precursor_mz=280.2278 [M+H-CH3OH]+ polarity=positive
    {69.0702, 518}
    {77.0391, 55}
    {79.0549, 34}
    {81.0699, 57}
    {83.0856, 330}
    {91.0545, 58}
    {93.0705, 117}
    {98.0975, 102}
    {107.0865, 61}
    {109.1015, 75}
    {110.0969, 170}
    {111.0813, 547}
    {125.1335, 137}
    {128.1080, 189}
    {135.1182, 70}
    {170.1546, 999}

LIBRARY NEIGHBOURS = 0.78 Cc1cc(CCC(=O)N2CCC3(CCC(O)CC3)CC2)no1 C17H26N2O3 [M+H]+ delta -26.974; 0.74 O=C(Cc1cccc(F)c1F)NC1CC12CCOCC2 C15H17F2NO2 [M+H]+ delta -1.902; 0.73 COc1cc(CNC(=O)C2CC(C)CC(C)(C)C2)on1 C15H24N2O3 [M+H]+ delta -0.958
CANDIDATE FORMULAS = C18H33NO3 (+2.2 ppm), C16H30FN5 (-5.7 ppm), C11H30FN7O2 (+7.2 ppm), C13H31F2N5O (-9.4 ppm)
FORMULA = C18H33NO3
RDBE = 3
SMILES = COC1(C(C)NC(=O)C2CC(C)CC(C)(C)C2)CCOCC1
INSTRUMENT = Bruker timsTOF Pro 2
COLLISION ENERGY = 40 eV
CCS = 173.6
